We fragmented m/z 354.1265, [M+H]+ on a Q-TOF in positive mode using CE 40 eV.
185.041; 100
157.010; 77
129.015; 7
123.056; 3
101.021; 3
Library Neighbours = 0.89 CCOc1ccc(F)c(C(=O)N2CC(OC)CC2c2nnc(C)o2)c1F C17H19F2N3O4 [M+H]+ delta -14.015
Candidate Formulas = C11H23N5O4S2 (+0.2 ppm), C16H17F2N3O4 (+1.4 ppm), C14H19F4N3OS (+2.1 ppm); 82 CHNOPSFCl formulas within 10 ppm
Formula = C16H17F2N3O4
Groups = amide; alcohol; benzene ring; pyrrolidine; aryl fluoride
Smiles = CCOc1ccc(F)c(C(=O)N2CC(O)CC2c2nc(C)no2)c1F
